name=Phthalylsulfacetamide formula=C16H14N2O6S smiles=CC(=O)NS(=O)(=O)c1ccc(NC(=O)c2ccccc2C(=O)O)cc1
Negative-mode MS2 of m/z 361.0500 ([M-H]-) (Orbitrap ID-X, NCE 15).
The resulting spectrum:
+++ (> 30 %):
213.0330
++ (5–30 %):
317.0592 361.0490
+ (≤ 5 %):
120.9835 196.0761
